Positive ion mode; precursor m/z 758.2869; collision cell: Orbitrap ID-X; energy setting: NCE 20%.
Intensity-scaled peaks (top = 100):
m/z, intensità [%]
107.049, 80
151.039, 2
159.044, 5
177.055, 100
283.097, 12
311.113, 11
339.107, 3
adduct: [M+NH4]+
formula: C34H44O18
fragments: 311.113 C15H19O7+, 177.055 C10H9O3+, 159.044 C10H7O2+, 107.049 C7H7O+
class: Organooxygen compounds / Carbohydrates and carbohydrate conjugates
groups: ester, phenol, alcohol, methoxy, glycoside, benzene ring
smiles: COc1cc(C=CC(=O)OC(C)(C)C(OC2OC(CO)C(O)C(O)C2O)C(=O)OCc2ccc(OC3OC(CO)C(O)C(O)C3O)cc2)ccc1O
